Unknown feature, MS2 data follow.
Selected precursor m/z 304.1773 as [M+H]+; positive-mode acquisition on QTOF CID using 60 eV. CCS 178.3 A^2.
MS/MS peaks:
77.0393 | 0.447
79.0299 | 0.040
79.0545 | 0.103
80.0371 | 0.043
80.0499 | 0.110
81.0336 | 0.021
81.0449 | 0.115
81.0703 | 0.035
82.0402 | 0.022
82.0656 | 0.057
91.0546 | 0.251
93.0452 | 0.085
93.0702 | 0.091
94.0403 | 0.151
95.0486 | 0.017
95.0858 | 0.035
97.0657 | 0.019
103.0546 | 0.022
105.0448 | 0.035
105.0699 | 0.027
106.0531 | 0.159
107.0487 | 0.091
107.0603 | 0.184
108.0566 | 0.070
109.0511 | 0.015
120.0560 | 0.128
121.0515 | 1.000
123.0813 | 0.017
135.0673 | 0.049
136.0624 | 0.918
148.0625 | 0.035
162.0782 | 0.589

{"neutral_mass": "303.1695", "formula": "C15H21N5O2", "rdbe": "8", "smiles": "CCOC1CC(Nc2ccc3nncn3n2)C12CCOCC2"}
